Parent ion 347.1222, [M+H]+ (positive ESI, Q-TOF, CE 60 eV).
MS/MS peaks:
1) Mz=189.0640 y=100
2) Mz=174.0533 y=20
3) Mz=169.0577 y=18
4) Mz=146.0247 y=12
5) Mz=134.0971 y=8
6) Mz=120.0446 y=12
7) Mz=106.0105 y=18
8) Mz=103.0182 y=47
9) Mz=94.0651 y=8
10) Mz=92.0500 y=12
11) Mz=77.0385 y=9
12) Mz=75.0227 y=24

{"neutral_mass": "346.1140", "precursor_ion": "C15H18F3N2O4+", "fragments": "189.0640 C8H8F3N2+, 174.0533 C8H7F3N+, 169.0577 C8H7F2N2+, 120.0446 C7H6NO+, 106.0105 C3H2F2NO+, 103.0182 C7H3O+, 77.0385 C6H5+, 75.0227 C6H3+", "diagnostic_ions": "77.0385 = phenyl", "formula": "C15H17F3N2O4", "rdbe": "7", "groups": "carboxylic acid; amide; benzene ring; trifluoromethyl", "smiles": "CC(C)(CC(=O)Nc1ccc(C(=O)NCC(F)(F)F)cc1)C(=O)O"}
